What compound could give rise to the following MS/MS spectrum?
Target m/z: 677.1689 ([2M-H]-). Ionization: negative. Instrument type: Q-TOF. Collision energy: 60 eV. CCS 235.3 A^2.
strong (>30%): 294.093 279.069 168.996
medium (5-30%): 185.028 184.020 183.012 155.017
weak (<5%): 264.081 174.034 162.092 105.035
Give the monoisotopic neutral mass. 339.0889. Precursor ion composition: C28H33N6O10S2-. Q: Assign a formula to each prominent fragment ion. 183.012 C8H7O3S-, 168.996 C7H5O3S-, 155.017 C7H7O2S-, 105.035 C7H5O-. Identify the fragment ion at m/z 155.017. C7H7O2S-. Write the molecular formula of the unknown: C14H17N3O5S. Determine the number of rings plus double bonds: 8. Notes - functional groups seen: carboxylic acid, methoxy, sulfonamide, benzene ring, pyrazole. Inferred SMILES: CCn1cc(NS(=O)(=O)c2ccc(OC)c(CC(=O)O)c2)cn1.
